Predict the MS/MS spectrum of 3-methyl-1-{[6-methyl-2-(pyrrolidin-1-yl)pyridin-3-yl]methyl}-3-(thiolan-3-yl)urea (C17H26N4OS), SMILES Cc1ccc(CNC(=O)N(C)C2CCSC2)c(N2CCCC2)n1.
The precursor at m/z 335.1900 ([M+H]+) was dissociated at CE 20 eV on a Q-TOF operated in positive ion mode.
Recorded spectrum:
| m/z | rel. int. |
|---|---|
| 175.124 | 999 |
| 163.124 | 994 |
| 218.130 | 870 |
| 335.190 | 506 |
| 144.048 | 134 |
| 87.026 | 23 |
